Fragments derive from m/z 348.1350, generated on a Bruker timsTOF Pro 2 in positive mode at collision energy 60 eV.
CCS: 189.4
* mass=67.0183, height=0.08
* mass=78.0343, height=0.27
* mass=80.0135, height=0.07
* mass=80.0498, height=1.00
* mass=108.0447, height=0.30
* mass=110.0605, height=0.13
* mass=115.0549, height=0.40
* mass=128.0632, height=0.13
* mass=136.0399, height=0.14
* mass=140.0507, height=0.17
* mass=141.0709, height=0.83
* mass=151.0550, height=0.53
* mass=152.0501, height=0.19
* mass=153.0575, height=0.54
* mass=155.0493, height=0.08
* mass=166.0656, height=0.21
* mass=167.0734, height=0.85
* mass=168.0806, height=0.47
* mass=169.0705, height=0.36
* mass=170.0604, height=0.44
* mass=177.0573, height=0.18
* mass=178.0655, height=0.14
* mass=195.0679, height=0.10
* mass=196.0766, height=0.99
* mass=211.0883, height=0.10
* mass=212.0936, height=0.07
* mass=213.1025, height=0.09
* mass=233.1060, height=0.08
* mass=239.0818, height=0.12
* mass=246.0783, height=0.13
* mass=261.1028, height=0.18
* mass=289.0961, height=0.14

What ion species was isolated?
[M+H]+
Anyone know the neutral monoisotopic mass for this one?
347.1270
Q: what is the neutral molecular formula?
C20H17N3O3
Formula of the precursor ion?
C20H18N3O3+
Which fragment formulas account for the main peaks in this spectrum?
196.0766 C13H10NO+, 170.0604 C11H8NO+, 168.0806 C12H10N+, 167.0734 C12H9N+, 153.0575 C11H7N+, 151.0550 C12H7+, 108.0447 C6H6NO+, 80.0498 C5H6N+
Compound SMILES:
Cn1ccc(C(=O)Nc2cccc(-c3ccc4c(c3)CCO4)n2)cc1=O
